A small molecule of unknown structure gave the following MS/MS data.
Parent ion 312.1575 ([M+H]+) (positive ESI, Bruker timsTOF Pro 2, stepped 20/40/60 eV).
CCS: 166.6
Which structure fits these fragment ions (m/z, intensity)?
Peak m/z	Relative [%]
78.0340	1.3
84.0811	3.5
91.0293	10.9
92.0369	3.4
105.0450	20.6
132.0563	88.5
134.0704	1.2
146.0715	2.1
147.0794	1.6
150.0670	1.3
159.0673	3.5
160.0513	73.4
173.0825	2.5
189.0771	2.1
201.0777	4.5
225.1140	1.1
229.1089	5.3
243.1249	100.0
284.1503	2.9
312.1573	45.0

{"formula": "C15H17N7O", "smiles": "Cc1nc2c(C(=O)N3CCCC3Cn3ccnn3)ccnc2[nH]1"}
